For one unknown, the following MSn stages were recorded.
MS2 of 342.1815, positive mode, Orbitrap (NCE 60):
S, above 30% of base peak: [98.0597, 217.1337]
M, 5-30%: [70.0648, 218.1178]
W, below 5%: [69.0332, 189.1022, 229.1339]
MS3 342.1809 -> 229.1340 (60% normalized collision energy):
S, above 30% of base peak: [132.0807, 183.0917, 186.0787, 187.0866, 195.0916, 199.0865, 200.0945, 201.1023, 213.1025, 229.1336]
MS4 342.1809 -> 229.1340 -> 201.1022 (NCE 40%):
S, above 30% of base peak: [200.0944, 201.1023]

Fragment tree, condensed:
C19H24N3O3+ -(C5H7NO2)-> C14H17N2O+ -(C2H4)-> C12H13N2O+
Q: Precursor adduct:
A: [M+H]+
Q: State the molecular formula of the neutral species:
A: C19H23N3O3
Q: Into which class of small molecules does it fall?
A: Carboxylic acids and derivatives / Amino acids, peptides, and analogues
Q: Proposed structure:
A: Cc1oc2nc3c(c(NC(=O)CN4CCCC4=O)c2c1C)CCCC3
Q: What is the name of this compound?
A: Coluracetam
